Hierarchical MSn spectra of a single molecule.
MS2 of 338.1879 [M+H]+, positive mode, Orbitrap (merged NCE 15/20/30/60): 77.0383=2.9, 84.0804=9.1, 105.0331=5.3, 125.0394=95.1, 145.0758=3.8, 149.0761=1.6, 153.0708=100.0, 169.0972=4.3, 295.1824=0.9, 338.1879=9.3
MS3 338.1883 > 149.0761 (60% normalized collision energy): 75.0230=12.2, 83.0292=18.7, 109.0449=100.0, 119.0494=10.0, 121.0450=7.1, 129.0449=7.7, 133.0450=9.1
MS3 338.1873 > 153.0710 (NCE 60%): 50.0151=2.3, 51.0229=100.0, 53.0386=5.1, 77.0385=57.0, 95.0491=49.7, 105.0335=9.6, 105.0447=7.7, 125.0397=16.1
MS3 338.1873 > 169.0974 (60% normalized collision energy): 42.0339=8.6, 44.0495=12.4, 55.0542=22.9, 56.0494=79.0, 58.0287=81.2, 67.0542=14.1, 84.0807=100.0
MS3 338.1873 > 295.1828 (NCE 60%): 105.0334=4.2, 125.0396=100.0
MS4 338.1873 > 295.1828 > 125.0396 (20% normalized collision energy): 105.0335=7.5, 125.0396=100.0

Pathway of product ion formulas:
C17H25FN3O3+ -(C8H15N3O2)-> C9H10FO+
C17H25FN3O3+ -(C9H12FNO)-> C8H13N2O2+
C17H25FN3O3+ -(CHNO)-> C16H24FN2O2+ -(C9H18N2O)-> C7H6FO+
Formula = C17H24FN3O3
Smiles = O(CC)c1ccc(CNC(=O)N2CCCC(C(=O)NC)C2)cc1F
